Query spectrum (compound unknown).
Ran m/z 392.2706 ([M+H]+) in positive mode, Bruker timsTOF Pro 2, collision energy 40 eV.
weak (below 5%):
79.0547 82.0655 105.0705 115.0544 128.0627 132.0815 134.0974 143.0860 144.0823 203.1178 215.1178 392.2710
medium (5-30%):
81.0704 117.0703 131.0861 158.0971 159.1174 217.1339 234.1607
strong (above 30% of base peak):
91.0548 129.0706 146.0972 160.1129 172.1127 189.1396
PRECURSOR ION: C25H34N3O+
FORMULA: C25H33N3O
SMILES: NCC1CN(CC(=O)NC(c2ccccc2)C2CCCC2)CC1c1ccccc1
